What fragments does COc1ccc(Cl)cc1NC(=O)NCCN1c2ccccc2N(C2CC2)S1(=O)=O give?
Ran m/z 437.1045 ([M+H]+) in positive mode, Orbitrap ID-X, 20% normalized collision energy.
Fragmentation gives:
# m/z;intensidad (%)
149.1074;2
158.0367;100
161.1073;15
173.1075;5
188.0820;16
216.1136;6
225.0429;4
227.0586;4
254.0961;14
